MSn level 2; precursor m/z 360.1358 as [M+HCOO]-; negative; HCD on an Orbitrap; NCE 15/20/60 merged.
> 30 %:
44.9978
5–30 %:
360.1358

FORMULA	C12H21N5O3S
RDBE	5
GROUPS	sulfonamide, urea, piperidine, pyrazole
SMILES	CCNC(=O)NC1CCN(S(=O)(=O)c2cnn(C)c2)CC1
